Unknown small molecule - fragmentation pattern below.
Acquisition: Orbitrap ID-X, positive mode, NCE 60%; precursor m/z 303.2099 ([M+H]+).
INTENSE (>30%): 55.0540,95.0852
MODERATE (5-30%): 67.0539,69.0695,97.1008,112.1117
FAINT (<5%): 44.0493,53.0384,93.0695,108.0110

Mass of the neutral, [M+H]+ basis: 303.2099 - 1.0073 = 302.2026 Da
Taking C15H30N2O2S from the 5 candidates at 5 ppm (-0.6 ppm error, RDBE 2).
Taking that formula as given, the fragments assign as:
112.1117 C7H14N+, loss of C8H17NO2S
97.1008 C7H13+, loss of C8H18N2O2S
95.0852 C7H11+, loss of C8H20N2O2S
69.0695 C5H9+, loss of C10H22N2O2S
67.0539 C5H7+, loss of C10H24N2O2S
55.0540 C4H7+, loss of C11H24N2O2S
44.0493 C2H6N+, loss of C13H25NO2S
Hence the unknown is CC(NCC1CCCCC1NS(C)(=O)=O)C1CCCC1, corresponding to C15H30N2O2S.
